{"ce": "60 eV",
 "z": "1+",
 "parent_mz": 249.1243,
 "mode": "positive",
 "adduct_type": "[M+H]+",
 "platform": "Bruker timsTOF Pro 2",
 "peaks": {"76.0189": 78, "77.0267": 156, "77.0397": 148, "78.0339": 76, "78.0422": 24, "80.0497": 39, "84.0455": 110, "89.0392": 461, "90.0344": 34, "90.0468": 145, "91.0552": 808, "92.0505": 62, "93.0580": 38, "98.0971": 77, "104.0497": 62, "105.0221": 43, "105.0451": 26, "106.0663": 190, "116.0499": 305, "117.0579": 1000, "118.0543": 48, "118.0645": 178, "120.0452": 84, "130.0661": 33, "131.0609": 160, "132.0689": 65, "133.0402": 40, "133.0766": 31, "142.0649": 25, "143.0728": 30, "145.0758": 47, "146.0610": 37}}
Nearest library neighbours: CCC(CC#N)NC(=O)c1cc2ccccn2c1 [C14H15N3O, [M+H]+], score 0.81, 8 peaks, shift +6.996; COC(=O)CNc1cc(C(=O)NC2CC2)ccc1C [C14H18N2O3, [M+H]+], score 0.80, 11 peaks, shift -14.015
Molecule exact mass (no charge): 248.1161
Formula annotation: C13H16N2O3
Identify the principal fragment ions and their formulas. 131.0609 C8H7N2+; 106.0663 C7H8N+; 84.0455 C4H6NO+; 77.0267 C5H3N+; 76.0189 C5H2N+
How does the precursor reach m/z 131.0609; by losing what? C5H10O3
Substructure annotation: carboxylic acid; amide; pyridine
Which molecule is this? 4-[cyclopropyl(propan-2-yl)carbamoyl]pyridine-2-carboxylic acid
Structure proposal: CC(C)N(C(=O)c1ccnc(C(=O)O)c1)C1CC1
